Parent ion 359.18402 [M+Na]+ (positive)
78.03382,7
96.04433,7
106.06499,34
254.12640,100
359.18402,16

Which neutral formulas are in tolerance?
C20H24N4O (-0.6 ppm), C12H28N6O3S (+1.3 ppm), C15H24F4N4 (+3.2 ppm), C19H28O5 (+3.3 ppm); 13 CHNOPSFCl formulas within 5 ppm
What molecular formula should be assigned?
C20H24N4O
Exercise: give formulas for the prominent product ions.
254.12640 C13H17N3NaO+; 106.06499 C7H8N+; 96.04433 C5H6NO+; 78.03382 C5H4N+
Best-matching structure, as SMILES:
CCC(CC)C(=O)Nc1nc2ccccc2n1CCc1ccccn1
Which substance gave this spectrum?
2-ethyl-N-{1-[2-(pyridin-2-yl)ethyl]-1H-1,3-benzodiazol-2-yl}butanamide
Instrument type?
Orbitrap ID-X, MSn scans merged into one pseudo-MS2
Collision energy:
merged NCE 20/30/40/60
